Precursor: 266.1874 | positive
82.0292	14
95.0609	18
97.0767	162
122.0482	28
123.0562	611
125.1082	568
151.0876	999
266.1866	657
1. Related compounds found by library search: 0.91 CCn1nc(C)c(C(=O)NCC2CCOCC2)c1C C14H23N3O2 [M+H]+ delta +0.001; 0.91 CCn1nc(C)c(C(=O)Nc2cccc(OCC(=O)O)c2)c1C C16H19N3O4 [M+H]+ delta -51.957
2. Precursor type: [M+H]+
3. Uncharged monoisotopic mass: 265.1790
4. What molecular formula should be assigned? C14H23N3O2
5. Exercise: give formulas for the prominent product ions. 151.0876 C8H11N2O+, 125.1082 C7H13N2+, 123.0562 C6H7N2O+, 97.0767 C5H9N2+
6. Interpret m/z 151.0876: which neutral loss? C6H13NO
7. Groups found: amide; pyrazole
8. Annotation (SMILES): CCn1nc(C)c(C(=O)NCC2CCCOC2)c1C
9. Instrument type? Bruker timsTOF Pro 2
10. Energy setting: stepped 20/40/60 eV
11. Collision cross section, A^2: 166.6
